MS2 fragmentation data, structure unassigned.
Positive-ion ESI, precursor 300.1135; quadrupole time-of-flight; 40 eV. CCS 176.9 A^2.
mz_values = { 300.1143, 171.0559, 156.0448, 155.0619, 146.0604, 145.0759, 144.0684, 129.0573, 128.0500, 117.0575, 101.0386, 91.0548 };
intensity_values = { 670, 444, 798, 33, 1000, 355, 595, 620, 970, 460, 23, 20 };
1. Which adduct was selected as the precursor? [M+H]+
2. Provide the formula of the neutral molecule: C19H13N3O
3. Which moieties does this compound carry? amide, benzene ring, pyridine
4. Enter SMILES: O=C(Nc1ccc2ncccc2c1)c1cccc2ncccc12
